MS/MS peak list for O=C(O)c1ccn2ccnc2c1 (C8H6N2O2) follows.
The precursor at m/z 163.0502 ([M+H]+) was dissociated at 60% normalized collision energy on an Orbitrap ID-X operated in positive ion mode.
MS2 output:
51.023 12
63.023 3
66.034 8
78.034 64
79.041 4
90.034 3
96.044 53
117.045 100 C7H5N2+
118.052 22 C7H6N2+
119.060 38 C7H7N2+
135.055 4 C7H7N2O+
163.050 10 C8H7N2O2+
